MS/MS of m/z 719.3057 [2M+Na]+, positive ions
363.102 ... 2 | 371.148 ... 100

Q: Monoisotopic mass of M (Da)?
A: 348.1586
Q: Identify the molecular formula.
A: C20H20N4O2
Q: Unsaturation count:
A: 13
Q: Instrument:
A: Bruker timsTOF Pro 2
Q: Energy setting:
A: 20 eV
Q: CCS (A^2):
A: 261.8
